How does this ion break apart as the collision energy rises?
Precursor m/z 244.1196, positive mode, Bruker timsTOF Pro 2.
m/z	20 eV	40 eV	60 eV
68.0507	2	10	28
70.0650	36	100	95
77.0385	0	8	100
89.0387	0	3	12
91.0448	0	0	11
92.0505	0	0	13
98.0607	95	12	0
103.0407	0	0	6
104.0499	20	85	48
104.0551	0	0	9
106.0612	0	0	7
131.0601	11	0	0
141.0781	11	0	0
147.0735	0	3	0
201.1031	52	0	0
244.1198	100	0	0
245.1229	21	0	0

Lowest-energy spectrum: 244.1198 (C12H14N5O+) on top. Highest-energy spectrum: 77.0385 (C6H5+) on top.
- What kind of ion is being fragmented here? [M+H]+
- So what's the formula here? C12H13N5O
- What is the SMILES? O=C(Cn1nnc(-c2ccccc2)n1)NC1CC1
